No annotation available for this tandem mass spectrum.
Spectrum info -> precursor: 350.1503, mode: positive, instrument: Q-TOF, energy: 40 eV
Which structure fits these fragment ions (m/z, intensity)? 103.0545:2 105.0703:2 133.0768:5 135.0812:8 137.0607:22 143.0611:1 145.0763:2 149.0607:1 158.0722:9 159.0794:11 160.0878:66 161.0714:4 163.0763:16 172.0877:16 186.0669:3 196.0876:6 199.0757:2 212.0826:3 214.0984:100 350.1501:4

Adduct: [M+H]+
Neutral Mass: 349.1426
Precursor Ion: C20H20N3O3+
Fragments: 214.0984 C12H12N3O+; 172.0877 C10H10N3+; 163.0763 C10H11O2+; 160.0878 C9H10N3+; 159.0794 C11H11O+; 158.0722 C9H8N3+; 137.0607 C8H9O2+; 135.0812 C9H11O+
Formula: C20H19N3O3
Rdbe: 13
Groups: amide; methoxy; benzene ring; imidazole
Smiles: COc1ccc2c(c1)OCC(C(=O)Nc1ccc(-c3c[nH]cn3)cc1)C2
